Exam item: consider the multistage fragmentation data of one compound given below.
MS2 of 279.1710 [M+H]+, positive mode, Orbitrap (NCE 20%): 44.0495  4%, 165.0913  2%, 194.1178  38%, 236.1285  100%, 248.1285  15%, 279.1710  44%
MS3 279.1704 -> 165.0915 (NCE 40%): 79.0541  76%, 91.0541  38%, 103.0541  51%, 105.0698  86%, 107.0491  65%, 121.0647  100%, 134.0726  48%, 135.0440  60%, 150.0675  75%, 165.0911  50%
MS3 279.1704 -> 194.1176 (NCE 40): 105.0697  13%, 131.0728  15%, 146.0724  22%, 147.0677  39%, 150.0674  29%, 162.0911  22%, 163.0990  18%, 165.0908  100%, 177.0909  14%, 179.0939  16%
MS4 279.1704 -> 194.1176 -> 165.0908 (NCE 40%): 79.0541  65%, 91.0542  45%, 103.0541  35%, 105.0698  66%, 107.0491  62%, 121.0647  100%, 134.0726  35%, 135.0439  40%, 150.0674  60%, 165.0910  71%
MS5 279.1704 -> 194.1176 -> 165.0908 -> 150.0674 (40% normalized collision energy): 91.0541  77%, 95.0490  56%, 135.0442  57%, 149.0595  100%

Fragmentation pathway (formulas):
C15H23N2O3+ -(C5H10N2O)-> C10H13O2+
C15H23N2O3+ -(C4H7NO)-> C11H16NO2+ -(CH3N)-> C10H13O2+ -(CH3)-> C9H10O2+
FORMULA	C15H22N2O3
SMILES	CNCCC(=O)N1CCc2cc(OC)c(OC)cc2C1
